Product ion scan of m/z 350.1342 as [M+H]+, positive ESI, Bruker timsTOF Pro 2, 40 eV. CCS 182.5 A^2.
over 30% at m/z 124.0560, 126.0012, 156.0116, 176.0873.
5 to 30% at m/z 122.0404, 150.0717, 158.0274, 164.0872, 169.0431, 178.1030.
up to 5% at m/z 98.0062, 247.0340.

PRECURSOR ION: C17H21FN3O2S+
FRAGMENTS: 176.0873 C11H11FN+, 156.0116 C6H6NO2S+, 124.0560 C7H7FN+
FORMULA: C17H20FN3O2S
GROUPS: amide; methoxy; aniline nitrogen; benzene ring; pyrrolidine; thiazole; aryl fluoride
SMILES: COCc1nc(C(=O)NCC2CCN(c3ccccc3F)C2)cs1
